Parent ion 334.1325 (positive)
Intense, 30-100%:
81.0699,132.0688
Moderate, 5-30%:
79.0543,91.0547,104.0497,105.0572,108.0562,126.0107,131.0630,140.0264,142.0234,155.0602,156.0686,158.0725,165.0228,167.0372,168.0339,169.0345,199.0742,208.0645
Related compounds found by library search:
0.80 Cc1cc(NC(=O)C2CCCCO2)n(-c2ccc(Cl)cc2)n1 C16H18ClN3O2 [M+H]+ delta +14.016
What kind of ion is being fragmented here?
[M+H]+
Which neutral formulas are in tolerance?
C12H23ClF3N3S (-0.3 ppm), C9H22Cl2FN7O (+1.6 ppm), C17H20ClN3O2 (+2.5 ppm), C14H21ClF5N (-9.1 ppm); 59 CHNOPSFCl formulas within 10 ppm
Proposed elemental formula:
C17H20ClN3O2
Total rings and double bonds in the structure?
9
Molecular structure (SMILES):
Cc1cc(NC(=O)C2CCC(C)(C)O2)n(-c2ccc(Cl)cc2)n1
Any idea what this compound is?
N-[1-(4-chlorophenyl)-3-methyl-1H-pyrazol-5-yl]-5,5-dimethyloxolane-2-carboxamide
Instrument:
Bruker timsTOF Pro 2
Energy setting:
60 eV
CCS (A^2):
178.5
